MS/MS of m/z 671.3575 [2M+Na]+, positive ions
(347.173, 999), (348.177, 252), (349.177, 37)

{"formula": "C20H24N2O2", "fragments": "347.173 C20H24N2NaO2+", "instrument": "Bruker timsTOF Pro 2", "collision_energy": "stepped 20/40/60 eV", "ccs": "265.4"}
